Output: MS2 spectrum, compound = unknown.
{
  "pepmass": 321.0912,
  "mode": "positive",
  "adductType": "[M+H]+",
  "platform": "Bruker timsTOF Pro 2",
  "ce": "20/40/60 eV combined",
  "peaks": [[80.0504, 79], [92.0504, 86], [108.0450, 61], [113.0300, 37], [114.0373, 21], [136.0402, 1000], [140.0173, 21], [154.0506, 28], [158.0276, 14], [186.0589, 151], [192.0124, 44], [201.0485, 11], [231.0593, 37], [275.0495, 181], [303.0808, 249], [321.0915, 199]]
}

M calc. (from [M+H]+): 321.0912 - 1.0073 = 320.0839 Da
Of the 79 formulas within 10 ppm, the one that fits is C15H16N2O4S (+2.6 ppm, RDBE 9).
With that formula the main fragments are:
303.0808 C15H15N2O3S+, loss of water (H2O)
275.0495 C13H11N2O3S+, loss of ethanol (C2H6O)
186.0589 C8H12NO2S+, loss of C7H5NO2
136.0402 C7H6NO2+, loss of C8H11NO2S
92.0504 C6H6N+, loss of C9H11NO4S
Which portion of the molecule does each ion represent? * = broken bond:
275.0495 *C(=O)c1sc(NC(=O)c2c[nH]c(C)cc2=O)cc1C
186.0589 *Nc1cc(C)c(C(=O)OCC)s1
136.0402 *C(=O)c1c[nH]c(C)cc1=O
Identity: ethyl 3-methyl-5-(6-methyl-4-oxo-1,4-dihydropyridine-3-amido)thiophene-2-carboxylate, C15H16N2O4S, structure CCOC(=O)c1sc(NC(=O)c2c[nH]c(C)cc2=O)cc1C.
